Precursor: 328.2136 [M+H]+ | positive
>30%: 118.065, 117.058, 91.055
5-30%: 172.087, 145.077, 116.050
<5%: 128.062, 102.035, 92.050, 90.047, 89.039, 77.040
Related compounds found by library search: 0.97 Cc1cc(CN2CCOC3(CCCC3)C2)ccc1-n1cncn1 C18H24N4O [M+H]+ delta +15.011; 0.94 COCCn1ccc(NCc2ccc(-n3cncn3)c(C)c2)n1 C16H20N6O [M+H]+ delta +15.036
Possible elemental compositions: C18H25N5O (+1.3 ppm), C14H30FNO6 (+1.9 ppm), C13H25F4N5 (+5.2 ppm), C11H30N5O4P (+8.5 ppm); 18 CHNOPSFCl formulas within 10 ppm
MolecularFormula: C18H25N5O
The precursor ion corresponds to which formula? C18H26N5O+
Characteristic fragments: 91.055 = benzyl/tropylium
Elucidated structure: Cc1cc(CN2CCC(N3CCOCC3)C2)ccc1-n1cncn1
Instrument: Bruker timsTOF Pro 2
Which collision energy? 60 eV
Collision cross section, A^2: 182.2
